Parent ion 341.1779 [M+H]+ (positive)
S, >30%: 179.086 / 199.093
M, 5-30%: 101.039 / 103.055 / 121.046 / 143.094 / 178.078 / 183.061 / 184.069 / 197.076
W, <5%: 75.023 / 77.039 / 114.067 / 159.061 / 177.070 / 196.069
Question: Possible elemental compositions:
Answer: C13H29ClN4O2S (+1.9 ppm), C19H21FN4O (+2.0 ppm), C14H24N6O2S (+7.3 ppm), C10H25ClN8O3 (-9.4 ppm); 44 CHNOPSFCl formulas within 10 ppm
Question: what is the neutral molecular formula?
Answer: C19H21FN4O
Question: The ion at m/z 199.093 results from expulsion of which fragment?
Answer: C5H10N4O
Question: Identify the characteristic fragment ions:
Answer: 77.039 = phenyl
Question: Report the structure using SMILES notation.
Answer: CN(C)c1noc(CNC(Cc2ccccc2)c2ccccc2F)n1
Question: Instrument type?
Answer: Bruker timsTOF Pro 2
Question: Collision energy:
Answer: stepped 20/40/60 eV
Question: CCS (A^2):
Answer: 179.1
